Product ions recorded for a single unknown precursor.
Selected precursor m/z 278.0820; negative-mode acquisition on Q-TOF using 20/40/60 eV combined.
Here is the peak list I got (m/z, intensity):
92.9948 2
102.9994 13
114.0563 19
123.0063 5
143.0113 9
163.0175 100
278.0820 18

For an [M-H]- ion, the uncharged species has mass 278.0820 + 1.0073 = 279.0893 Da.
Q: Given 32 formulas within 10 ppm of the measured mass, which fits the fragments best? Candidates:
C9H17N3O5S +1.4 ppm, 91%
C11H14N5O2P +2.7 ppm, 90%
C12H13F4NO2 +3.7 ppm, 100%
C10H10FN7O2 +4.6 ppm, 90%
C9H14FN3O6 +9.4 ppm, 91%
Looks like C12H13F4NO2 is the answer: fragments fit, +3.7 ppm, RDBE 5.
Going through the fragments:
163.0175 C7H3F4-, loss of C5H9NO2
143.0113 C7H2F3-, loss of C5H10FNO2
114.0563 C5H8NO2-, loss of C7H4F4
Final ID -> CCC(CO)NC(=O)c1ccc(F)cc1C(F)(F)F | C12H13F4NO2
